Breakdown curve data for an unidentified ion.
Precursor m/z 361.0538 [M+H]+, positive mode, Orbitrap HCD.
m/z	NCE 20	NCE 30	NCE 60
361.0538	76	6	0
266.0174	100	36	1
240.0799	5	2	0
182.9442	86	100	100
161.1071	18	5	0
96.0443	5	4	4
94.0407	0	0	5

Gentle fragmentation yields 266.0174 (C12H13BrNO+) as the main ion, while stronger fragmentation makes 182.9442 (C7H4BrO+) the main ion.
1. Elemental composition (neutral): C17H17BrN2O2
2. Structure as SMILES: O=C(c1ccccc1Br)N1CCC(COc2ccccn2)C1
